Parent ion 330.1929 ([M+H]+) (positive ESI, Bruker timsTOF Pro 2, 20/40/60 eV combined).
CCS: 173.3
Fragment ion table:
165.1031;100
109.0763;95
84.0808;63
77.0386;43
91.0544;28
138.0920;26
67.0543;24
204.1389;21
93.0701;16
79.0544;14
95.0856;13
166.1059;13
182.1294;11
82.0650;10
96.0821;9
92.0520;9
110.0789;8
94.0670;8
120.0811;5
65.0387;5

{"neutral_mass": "329.1852", "formula": "C17H23N5O2", "precursor_ion": "C17H24N5O2+", "smiles": "C#CCCC1(CCC(=O)NC2(c3noc(CC)n3)CCCC2)N=N1"}
